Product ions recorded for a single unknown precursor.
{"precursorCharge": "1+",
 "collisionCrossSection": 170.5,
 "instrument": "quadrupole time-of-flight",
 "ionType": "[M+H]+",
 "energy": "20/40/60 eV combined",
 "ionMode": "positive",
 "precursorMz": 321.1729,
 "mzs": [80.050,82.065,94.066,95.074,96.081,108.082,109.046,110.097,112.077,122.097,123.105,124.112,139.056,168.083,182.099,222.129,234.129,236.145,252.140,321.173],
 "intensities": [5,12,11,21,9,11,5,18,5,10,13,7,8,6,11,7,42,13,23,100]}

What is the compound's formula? C16H21FN4O2. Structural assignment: OC1(Cn2ccnn2)CCCN(CCOc2ccccc2F)C1. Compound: 1-[2-(2-fluorophenoxy)ethyl]-3-[(1H-1,2,3-triazol-1-yl)methyl]piperidin-3-ol.
